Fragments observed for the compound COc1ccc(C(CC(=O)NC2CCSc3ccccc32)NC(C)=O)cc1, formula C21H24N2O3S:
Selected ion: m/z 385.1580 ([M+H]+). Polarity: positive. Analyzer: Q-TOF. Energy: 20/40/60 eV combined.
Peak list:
m/z (Th),INTENSITY,ion
105.070,36,C8H9+
115.055,105,C9H7+
116.063,324,C9H8+
131.073,45,C9H9N+
134.019,59,C8H6S+
135.081,129,C9H11O+
136.077,134,C8H10NO+
149.043,1000,C9H9S+
161.060,52,C10H9O2+
164.053,397,C9H10NS+
178.087,135,C10H12NO2+
326.122,55,C19H20NO2S+
CCS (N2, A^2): 193.9
